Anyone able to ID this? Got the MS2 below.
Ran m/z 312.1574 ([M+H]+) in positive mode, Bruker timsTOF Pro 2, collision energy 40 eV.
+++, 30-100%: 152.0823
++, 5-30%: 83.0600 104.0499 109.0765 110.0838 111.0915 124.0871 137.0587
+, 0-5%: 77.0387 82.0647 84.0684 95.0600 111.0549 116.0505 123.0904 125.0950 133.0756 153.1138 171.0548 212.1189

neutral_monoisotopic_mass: 311.1495. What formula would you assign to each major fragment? 152.0823 C7H10N3O+; 124.0871 C6H10N3+; 111.0915 C6H11N2+; 110.0838 C6H10N2+; 109.0765 C6H9N2+. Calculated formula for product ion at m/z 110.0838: C6H10N2+. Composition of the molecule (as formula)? C15H17N7O. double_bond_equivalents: 11. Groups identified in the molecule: amide; benzene ring; pyrazole. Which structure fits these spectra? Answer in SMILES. Cc1nn(C)c(C)c1NC(=O)Cn1nnc(-c2ccccc2)n1.
